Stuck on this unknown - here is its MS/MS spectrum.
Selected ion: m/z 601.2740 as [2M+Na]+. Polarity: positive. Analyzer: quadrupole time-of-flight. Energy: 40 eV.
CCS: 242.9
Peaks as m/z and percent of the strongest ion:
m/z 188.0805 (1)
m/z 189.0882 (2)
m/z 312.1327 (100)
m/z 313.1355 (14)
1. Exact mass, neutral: 289.1426
2. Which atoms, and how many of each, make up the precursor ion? C30H38N6NaO6+
3. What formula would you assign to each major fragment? 312.1327 C15H19N3NaO3+
4. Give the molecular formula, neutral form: C15H19N3O3
5. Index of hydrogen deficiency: 8
6. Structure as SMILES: COc1ccc(OC(C)CNC(=O)c2cc(C)n[nH]2)cc1
